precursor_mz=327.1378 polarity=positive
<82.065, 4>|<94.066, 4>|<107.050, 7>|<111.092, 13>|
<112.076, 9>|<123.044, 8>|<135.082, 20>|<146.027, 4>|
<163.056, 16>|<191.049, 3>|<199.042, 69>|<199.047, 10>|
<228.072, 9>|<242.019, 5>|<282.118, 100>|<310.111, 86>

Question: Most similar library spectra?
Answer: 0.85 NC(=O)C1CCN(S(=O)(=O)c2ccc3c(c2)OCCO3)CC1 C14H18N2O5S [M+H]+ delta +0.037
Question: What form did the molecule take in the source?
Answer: [M+H]+
Question: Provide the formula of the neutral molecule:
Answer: C15H22N2O4S
Question: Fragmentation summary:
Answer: 310.111 C15H20NO4S+, 282.118 C14H20NO3S+, 228.072 C10H14NO3S+, 199.042 C9H11O3S+, 112.076 C6H10NO+, 111.092 C6H11N2+, 107.050 C7H7O+, 94.066 C6H8N+
Question: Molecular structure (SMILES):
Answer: O(CC)c1cc(C)ccc1S(=O)(=O)N1CCC(C(N)=O)CC1
Question: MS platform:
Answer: Bruker timsTOF Pro 2
Question: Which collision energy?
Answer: 20 eV
Question: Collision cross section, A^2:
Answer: 172.2
